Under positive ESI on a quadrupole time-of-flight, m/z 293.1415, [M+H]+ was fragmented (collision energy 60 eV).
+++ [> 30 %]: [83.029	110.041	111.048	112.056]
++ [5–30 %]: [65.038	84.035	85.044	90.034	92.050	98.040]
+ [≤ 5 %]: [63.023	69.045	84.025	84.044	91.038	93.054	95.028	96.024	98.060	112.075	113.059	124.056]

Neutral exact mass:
292.1336
Give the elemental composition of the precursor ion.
C14H18FN4O2+
Major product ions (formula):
112.056 C6H7FN+, 110.041 C6H5FN+, 98.040 C5H5FN+, 92.050 C6H6N+, 90.034 C6H4N+
Give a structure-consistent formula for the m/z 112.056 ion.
C6H7FN+
Anyone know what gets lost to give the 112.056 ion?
C8H11N3O2
Chemical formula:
C14H17FN4O2
Hydrogen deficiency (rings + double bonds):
8
Detected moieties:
tertiary amine; pyridine; morpholine; aryl fluoride
Suggested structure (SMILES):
Cc1noc(C2C(C)OCCN2Cc2cncc(F)c2)n1
